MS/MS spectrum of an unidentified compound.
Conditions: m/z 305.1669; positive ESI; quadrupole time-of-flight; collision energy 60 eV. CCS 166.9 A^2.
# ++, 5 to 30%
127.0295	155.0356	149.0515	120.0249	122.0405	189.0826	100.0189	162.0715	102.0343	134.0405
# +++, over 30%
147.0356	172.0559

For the [M+H]+ case the neutral comes to 305.1669 - 1.0073 = 304.1596 Da.
25 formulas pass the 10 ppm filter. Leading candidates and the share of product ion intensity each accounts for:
C18H25O2P +1.3 ppm, 41%
C17H21FN2O2 +3.0 ppm, 93%
C12H24N4O3S +8.9 ppm, 79%
The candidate C17H21FN2O2 wins on explained fragment intensity; error +3.0 ppm, RDBE 8.
Main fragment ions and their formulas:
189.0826 C11H10FN2+, loss of C6H12O2
172.0559 C11H7FN+, loss of C6H15NO2
162.0715 C10H9FN+, loss of C7H13NO2
149.0515 C8H6FN2+, loss of C9H16O2
147.0356 C8H4FN2+, loss of C9H18O2
127.0295 C8H3N2+, loss of C9H19FO2
122.0405 C7H5FN+, loss of C10H17NO2
120.0249 C7H3FN+, loss of C10H19NO2
102.0343 C7H4N+, loss of C10H18FNO2
These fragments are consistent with 2-fluoro-6-[2-(4-hydroxy-4-methyloxan-3-yl)pyrrolidin-1-yl]benzonitrile, C17H21FN2O2 (c1(C#N)c(F)cccc1N1CCCC1C1COCCC1(C)O).
